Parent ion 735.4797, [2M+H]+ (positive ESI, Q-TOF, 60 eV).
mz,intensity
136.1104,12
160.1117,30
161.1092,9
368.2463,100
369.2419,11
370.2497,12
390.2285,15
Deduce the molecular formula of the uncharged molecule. C21H29N5O. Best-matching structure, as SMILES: N1(C2CCCN(c3ccc(C)cc3)C2=O)CCC(c2n[nH]c(CC)n2)CC1. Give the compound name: 4-(5-ethyl-1H-1,2,4-triazol-3-yl)-1'-(4-methylphenyl)-[1,3'-bipiperidin]-2'-one.
